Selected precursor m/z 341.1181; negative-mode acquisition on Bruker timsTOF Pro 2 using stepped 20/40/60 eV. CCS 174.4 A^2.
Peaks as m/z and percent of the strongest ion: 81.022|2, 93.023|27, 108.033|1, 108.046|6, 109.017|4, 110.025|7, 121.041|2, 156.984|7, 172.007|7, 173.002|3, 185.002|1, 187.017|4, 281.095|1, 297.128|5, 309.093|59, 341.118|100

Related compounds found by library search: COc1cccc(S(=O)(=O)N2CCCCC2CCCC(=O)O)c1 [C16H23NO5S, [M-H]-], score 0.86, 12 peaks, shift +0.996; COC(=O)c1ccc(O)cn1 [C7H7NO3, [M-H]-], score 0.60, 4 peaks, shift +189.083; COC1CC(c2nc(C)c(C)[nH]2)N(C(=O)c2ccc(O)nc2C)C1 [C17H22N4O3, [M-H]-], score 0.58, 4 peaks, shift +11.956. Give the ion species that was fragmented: [M-H]-. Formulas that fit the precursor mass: C15H19F5O3 (-0.2 ppm), C15H22N2O5S (+1.3 ppm), C11H22N2O10 (-6.0 ppm), C14H23N4O2PS (-7.5 ppm), C10H20F2N6O3S (-9.3 ppm); 74 CHNOPSFCl formulas within 10 ppm. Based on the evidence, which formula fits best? C15H22N2O5S. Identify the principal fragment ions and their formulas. 309.093 C14H17N2O4S-, 172.007 C6H6NO3S-, 93.023 C5H3NO-. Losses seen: CH4O (methanol) to 309.093. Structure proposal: COc1cncc(S(=O)(=O)N2CCCCC2CCCC(=O)O)c1.
